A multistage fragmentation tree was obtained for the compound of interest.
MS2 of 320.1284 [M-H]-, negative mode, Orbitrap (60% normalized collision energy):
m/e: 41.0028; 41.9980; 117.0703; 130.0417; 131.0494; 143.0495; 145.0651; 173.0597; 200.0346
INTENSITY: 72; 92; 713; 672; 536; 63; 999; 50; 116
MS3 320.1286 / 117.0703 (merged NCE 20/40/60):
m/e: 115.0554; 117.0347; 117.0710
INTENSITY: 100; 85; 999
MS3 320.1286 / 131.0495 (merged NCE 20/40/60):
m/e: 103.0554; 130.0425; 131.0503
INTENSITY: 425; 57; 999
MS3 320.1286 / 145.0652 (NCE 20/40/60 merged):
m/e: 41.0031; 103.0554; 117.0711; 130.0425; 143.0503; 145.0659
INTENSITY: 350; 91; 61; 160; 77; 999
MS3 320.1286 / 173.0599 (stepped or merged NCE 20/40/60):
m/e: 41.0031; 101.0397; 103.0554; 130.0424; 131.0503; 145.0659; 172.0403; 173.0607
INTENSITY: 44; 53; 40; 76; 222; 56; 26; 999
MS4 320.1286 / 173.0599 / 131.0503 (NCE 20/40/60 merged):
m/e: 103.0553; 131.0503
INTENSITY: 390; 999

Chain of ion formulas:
C20H18NO3-, minus C11H9NO3 gives C9H9-
C20H18NO3-, minus C11H11NO2 gives C9H7O-
C20H18NO3-, minus C10H9NO2 gives C10H9O-
C20H18NO3-, minus C9H9NO gives C11H9O2-, minus C2H2O gives C9H7O-
{"formula": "C20H19NO3", "smiles": "C(C)(c1ccccc1)N1C(=O)C(O)=C(C(C)=O)C1c1ccccc1"}
